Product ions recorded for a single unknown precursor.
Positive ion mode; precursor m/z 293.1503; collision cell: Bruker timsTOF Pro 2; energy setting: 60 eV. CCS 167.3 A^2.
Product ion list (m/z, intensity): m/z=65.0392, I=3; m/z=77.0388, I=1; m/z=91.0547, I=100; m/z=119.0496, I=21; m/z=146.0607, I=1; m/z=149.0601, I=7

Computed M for [M+H]+: 293.1503 - 1.0073 = 292.1430
formula_candidates=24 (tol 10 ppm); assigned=C15H20N2O4; error=+2.5 ppm; rdbe=7
Fragment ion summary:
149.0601 C9H9O2+, loss of C6H12N2O2
119.0496 C8H7O+, loss of C7H14N2O3
91.0547 C7H7+, loss of C8H14N2O4; benzyl/tropylium
Formula C15H20N2O4 - structure c1ccc(CN2CC(C)OC(C(N)=O)C2)c(C(=O)OC)c1.
